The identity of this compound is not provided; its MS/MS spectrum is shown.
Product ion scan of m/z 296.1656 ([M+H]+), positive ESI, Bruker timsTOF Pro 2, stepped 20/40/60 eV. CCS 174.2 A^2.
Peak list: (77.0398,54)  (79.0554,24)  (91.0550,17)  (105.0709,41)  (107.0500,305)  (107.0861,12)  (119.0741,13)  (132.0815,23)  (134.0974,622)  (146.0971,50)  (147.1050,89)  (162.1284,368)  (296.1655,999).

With [M+H]+ as the ion type, we get M = 296.1656 - 1.0073 = 295.1583.
17 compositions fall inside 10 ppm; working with C19H21NO2 (+3.7 ppm; RDBE 10).
Candidate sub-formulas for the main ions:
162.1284 C11H16N+, loss of C8H6O2
147.1050 C10H13N+, loss of C9H9O2
146.0971 C10H12N+, loss of C9H10O2
134.0974 C9H12N+, loss of C10H10O2
107.0500 C7H7O+, loss of C12H15NO; hydroxybenzyl
105.0709 C8H9+, loss of C11H13NO2
77.0398 C6H5+, loss of C13H17NO2; phenyl
These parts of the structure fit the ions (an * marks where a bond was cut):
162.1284 *N1CCCc2c(C)cc(C)cc21
107.0500 *Cc1ccc(O)cc1
105.0709 *c1cc(C)cc(C)c1*
77.0398 *c1ccc(*)cc1
Candidate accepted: Cc1cc(C)c2c(c1)N(C(=O)Cc1ccc(O)cc1)CCC2, C19H21NO2.
